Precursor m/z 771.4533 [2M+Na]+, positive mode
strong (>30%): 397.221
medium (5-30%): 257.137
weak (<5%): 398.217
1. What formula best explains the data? C20H30N4O3
2. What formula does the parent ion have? C40H60N8NaO6+
3. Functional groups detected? amide, alcohol, morpholine, pyrrolidine, pyrimidine
4. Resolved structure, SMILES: O=C(CC1(O)CCCCC1)N1CCOC(c2ccnc(N3CCCC3)n2)C1
5. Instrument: Bruker timsTOF Pro 2
6. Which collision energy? 60 eV
7. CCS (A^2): 274.9
